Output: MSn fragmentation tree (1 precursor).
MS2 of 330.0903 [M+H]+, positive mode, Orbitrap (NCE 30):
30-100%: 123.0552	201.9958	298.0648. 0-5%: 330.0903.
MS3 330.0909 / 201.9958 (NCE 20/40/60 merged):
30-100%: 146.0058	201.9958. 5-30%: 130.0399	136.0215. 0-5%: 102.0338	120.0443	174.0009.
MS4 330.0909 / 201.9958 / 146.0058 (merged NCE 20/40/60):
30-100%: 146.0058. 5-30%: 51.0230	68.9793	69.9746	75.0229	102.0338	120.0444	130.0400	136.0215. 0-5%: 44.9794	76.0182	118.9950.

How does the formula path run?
C16H16N3O3S+, minus C6H12N2O gives C10H4NO2S+, minus C2O2 gives C8H4NS+
What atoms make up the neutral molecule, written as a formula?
C16H15N3O3S
Annotated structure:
COC(=O)c1sc2ccccc2c1NC(=O)c1c(C)cnn1C
